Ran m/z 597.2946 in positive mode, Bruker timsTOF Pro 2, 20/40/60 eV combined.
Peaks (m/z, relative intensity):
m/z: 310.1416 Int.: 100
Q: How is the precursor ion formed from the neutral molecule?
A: [2M+Na]+
Q: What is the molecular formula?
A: C17H21NO3
Q: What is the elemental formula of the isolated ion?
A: C34H42N2NaO6+
